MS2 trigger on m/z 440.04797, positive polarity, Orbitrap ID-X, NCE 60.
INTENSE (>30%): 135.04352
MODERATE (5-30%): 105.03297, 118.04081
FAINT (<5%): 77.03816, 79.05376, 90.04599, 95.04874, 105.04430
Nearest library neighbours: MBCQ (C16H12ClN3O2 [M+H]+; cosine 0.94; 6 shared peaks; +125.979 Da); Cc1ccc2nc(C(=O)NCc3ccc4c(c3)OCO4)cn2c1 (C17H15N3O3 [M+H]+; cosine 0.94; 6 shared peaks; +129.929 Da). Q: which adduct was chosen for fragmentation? [M+H]+. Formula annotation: C22H18BrNO4. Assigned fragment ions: 135.04352 C8H7O2+, 118.04081 C8H6O+, 105.03297 C7H5O+. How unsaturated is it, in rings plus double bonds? 14. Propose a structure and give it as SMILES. c1cc(OCc2ccc(C(=O)NCc3ccc4c(c3)OCO4)cc2)ccc1Br.
